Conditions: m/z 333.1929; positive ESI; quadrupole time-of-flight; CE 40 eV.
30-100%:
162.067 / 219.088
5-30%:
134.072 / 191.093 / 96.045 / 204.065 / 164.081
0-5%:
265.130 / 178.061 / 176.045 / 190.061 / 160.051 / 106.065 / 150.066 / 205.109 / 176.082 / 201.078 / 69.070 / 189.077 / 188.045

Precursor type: [M+H]+. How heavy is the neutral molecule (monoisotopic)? 332.1848. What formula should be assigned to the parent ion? C17H25N4O3+. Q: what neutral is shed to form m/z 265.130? C5H8. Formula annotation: C17H24N4O3. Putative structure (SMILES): CCOC(=O)c1c(C)nn2c(=O)cc(CN(C)C(C)C3CC3)[nH]c12.
